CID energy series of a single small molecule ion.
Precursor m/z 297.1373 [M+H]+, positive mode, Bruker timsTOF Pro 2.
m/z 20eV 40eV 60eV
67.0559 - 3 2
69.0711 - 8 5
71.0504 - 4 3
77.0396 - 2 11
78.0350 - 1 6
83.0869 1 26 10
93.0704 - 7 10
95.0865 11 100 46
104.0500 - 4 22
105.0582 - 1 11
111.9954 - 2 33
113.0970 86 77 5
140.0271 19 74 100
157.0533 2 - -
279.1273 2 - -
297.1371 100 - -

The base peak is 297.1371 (C15H22ClN2O2+) when the collision energy is low and 140.0271 (C7H7ClN+) when it is high.
1. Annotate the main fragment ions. 140.0271 C7H7ClN+; 113.0970 C7H13O+; 111.9954 C5H3ClN+; 105.0582 C7H7N+; 104.0500 C7H6N+; 95.0865 C7H11+; 93.0704 C7H9+; 83.0869 C6H11+
2. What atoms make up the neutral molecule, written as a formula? C15H21ClN2O2
3. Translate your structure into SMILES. CCC1(C(=O)NC(C)c2ccc(Cl)cn2)CCOCC1
4. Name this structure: N-[(1S)-1-(5-chloropyridin-2-yl)ethyl]-4-ethyloxane-4-carboxamide
